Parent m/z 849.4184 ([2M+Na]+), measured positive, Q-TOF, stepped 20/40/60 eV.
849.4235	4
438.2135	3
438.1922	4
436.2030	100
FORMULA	C23H31N3O2S
FRAGMENTS	436.2030 C23H31N3NaO2S+
SMILES	Cc1nc(-c2ccccc2)sc1C(C)NC(=O)N1CC(O)CC1C1CCCCC1
NAME	2-cyclohexyl-4-hydroxy-N-[1-(4-methyl-2-phenyl-1,3-thiazol-5-yl)ethyl]pyrrolidine-1-carboxamide
